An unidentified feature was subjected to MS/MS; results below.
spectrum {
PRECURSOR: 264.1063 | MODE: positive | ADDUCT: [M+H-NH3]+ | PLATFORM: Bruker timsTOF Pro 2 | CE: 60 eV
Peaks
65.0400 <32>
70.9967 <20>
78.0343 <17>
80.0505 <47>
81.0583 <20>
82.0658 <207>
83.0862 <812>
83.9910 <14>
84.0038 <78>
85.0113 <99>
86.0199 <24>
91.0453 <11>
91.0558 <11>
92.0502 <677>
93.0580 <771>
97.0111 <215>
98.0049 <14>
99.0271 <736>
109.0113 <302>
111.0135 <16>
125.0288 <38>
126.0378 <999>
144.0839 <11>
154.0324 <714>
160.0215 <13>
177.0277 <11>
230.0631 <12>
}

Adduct [M+H-NH3]+ -> M = 264.1063 + 16.0193 = 280.1256 Da
Formula: C14H20N2O2S, +3.7 ppm, RDBE 6 (one of 24 candidates at 10 ppm).
Taking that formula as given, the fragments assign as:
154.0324 C7H8NOS+, loss of C7H10O
126.0378 C6H8NS+, loss of C8H10O2
93.0580 C6H7N+, loss of C8H11O2S
92.0502 C6H6N+, loss of C8H12O2S
83.0862 C6H11+, loss of C8H7NO2S
Solution: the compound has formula C14H20N2O2S and SMILES C(=O)(Nc1sc(C)c(C)c1C(N)=O)C1CCCCC1.
